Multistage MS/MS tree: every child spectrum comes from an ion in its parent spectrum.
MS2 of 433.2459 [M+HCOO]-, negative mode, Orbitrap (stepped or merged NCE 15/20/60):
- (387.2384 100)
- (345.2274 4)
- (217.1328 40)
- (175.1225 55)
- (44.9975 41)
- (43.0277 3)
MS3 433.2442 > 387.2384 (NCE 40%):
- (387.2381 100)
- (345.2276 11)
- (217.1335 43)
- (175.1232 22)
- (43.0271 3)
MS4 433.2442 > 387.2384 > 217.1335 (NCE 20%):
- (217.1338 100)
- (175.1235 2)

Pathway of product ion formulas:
C22H33N4O5- -(CH2O2)-> C21H31N4O3- -(C8H14N2O2)-> C13H17N2O-
Formula: C21H32N4O3
Name: 4-ACETAMIDO-N-[3-(MORPHOLIN-4-YL)PROPYL]-2-(PIPERIDIN-1-YL)BENZAMIDE
Smiles: CC(=O)Nc1ccc(C(=O)NCCCN2CCOCC2)c(N2CCCCC2)c1
